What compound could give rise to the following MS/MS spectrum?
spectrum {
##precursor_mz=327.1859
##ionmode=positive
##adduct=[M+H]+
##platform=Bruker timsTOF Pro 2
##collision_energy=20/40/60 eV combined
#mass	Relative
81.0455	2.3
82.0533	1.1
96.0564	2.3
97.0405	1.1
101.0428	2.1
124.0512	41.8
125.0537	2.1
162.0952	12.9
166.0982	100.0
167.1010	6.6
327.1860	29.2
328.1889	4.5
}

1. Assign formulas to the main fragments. 166.0982 C8H12N3O+, 162.0952 C7H16NOS+, 124.0512 C5H6N3O+
2. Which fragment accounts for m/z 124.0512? C5H6N3O+
3. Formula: C15H26N4O2S
4. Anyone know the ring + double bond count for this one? 5
5. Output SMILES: CC(C)c1nn(C)cc1NC(=O)N(CCO)C1CCSCC1
